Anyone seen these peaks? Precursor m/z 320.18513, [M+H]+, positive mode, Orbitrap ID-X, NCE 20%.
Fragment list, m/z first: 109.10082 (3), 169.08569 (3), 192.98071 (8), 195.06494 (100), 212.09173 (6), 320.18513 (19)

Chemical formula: C18H25NO4. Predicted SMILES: C1CC=C(CCNC(=O)c2cc(OC)c(OC)c(OC)c2)CC1.
